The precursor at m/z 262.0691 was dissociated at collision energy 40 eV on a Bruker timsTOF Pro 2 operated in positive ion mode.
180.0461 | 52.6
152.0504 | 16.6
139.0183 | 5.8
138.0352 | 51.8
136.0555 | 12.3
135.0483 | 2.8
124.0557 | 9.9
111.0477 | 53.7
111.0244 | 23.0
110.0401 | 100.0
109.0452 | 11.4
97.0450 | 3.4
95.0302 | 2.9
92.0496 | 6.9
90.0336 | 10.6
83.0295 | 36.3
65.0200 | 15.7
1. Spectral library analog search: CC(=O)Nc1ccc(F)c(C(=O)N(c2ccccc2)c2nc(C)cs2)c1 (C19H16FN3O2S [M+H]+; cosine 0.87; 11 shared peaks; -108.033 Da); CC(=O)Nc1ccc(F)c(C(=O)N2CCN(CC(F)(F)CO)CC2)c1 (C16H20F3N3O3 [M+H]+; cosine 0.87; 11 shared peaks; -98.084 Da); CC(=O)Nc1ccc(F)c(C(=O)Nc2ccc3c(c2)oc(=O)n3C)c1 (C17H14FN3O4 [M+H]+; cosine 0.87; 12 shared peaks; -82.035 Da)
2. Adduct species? [M+H]+
3. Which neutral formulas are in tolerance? C11H10F3NO3 (+2.1 ppm), C9H7N7O3 (+3.0 ppm), C9H15N3O2S2 (+4.8 ppm), C5H11F3N5O2P (+6.0 ppm); 25 CHNOPSFCl formulas within 10 ppm
4. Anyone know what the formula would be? C11H10F3NO3
5. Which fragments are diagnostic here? 109.0452 = fluorobenzyl
6. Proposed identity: 2,2-difluoroethyl 5-acetamido-2-fluorobenzoate
7. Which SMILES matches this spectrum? CC(=O)Nc1ccc(F)c(C(=O)OCC(F)F)c1
